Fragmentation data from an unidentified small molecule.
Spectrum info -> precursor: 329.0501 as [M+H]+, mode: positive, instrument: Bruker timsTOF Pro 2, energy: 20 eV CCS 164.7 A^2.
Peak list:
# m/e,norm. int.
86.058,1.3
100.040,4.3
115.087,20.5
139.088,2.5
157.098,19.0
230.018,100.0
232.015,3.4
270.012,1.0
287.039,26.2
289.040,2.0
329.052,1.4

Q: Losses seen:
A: C2H2O (ketene) to 287.039
Q: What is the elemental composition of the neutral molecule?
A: C13H17BrN2O3
Q: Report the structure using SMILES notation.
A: c1ccc(Br)c(OC(C)CNC(=O)CNC(C)=O)c1
Q: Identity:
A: N-[2-(2-bromophenoxy)propyl]-2-acetamidoacetamide
